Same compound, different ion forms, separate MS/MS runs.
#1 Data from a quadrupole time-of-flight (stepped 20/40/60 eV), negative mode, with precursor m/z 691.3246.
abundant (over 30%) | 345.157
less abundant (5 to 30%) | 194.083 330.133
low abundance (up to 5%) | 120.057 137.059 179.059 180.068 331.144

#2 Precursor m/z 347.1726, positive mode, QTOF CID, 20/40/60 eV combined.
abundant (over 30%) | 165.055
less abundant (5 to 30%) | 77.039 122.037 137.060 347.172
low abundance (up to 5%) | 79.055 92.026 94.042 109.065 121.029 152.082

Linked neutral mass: 346.1659 from 691.3246 as [2M-H]-, 346.1653 from 347.1726 as [M+H]+
- So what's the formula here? C17H22N4O4
- Which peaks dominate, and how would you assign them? from the [M+H]+ precursor, 165.055 C9H9O3+; 137.060 C8H9O2+; 122.037 C5H4N3O+; 94.042 C4H4N3+; 77.039 C6H5+
- Suggested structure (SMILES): COc1ccc(C(=O)N(C)CC2OCCC2c2ncn[nH]2)cc1OC
- Name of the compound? 3,4-dimethoxy-N-methyl-N-{[(2S,3S)-3-(1H-1,2,4-triazol-5-yl)oxolan-2-yl]methyl}benzamide
